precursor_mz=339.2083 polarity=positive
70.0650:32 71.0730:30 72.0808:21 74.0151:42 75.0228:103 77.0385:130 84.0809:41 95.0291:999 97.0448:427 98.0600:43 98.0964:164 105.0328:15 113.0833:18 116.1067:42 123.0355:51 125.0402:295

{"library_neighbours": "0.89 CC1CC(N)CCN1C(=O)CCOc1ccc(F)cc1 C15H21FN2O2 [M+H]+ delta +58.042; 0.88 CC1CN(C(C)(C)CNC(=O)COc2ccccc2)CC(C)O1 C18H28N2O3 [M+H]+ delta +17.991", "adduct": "[M+H]+", "formula": "C18H27FN2O3", "fragments": "125.0402 C7H6FO+; 98.0964 C6H12N+; 98.0600 C5H8NO+; 97.0448 C6H6F+; 95.0291 C6H4F+; 77.0385 C6H5+; 75.0228 C6H3+; 74.0151 C6H2+", "smiles": "CC1CN(C(C)(C)CNC(=O)COc2ccc(F)cc2)CC(C)O1", "instrument": "Bruker timsTOF Pro 2", "collision_energy": "60 eV", "ccs": "186.3"}
